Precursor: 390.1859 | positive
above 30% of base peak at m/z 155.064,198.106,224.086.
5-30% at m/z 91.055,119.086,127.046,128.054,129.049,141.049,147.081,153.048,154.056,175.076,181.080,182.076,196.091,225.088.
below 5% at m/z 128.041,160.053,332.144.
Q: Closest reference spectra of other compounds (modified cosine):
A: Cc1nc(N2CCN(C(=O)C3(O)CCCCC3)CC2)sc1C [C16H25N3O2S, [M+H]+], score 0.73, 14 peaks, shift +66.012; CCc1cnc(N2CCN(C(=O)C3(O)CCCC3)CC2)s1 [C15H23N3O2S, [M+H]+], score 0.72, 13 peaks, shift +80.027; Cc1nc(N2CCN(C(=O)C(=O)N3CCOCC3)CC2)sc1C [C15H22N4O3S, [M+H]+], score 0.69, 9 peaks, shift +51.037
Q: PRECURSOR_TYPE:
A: [M+H]+
Q: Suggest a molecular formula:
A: C20H27N3O3S
Q: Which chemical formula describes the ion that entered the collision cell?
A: C20H28N3O3S+
Q: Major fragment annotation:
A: 224.086 C10H14N3OS+; 198.106 C9H16N3S+; 181.080 C9H13N2S+; 155.064 C7H11N2S+; 154.056 C7H10N2S+
Q: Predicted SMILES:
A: CCc1cnc(N2CCN(C(=O)C(Oc3ccccc3)C(C)(C)O)CC2)s1
Q: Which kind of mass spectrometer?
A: Bruker timsTOF Pro 2
Q: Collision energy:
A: 40 eV
Q: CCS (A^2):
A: 191.5
